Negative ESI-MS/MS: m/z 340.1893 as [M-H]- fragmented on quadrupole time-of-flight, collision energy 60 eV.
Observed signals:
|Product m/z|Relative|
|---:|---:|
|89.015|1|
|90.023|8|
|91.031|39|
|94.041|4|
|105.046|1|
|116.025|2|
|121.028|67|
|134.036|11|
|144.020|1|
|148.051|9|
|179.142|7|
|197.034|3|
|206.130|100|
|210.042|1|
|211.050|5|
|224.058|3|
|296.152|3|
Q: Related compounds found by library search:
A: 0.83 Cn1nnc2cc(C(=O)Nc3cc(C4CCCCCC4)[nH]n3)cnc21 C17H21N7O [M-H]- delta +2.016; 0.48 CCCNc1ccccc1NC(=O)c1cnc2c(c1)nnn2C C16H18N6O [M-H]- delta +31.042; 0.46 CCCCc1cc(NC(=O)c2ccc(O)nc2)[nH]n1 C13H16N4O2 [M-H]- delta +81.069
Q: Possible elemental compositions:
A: C19H26F3NO (-0.2 ppm), C17H23N7O (+0.5 ppm), C15H32ClNO5 (-1.0 ppm), C14H32FN3OS2 (-1.5 ppm), C16H28ClN5O (-4.9 ppm); 30 CHNOPSFCl formulas within 10 ppm
Q: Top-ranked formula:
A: C17H23N7O
Q: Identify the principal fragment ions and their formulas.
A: 206.130 C11H16N3O-, 148.051 C7H6N3O-, 94.041 C4H4N3-
Q: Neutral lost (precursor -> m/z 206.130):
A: C6H6N4
Q: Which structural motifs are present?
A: amide, pyridine, pyrazole
Q: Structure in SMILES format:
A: c12cc(C(=O)Nc3cc(CC(C)C(C)(C)C)n[nH]3)cnc1n(C)nn2
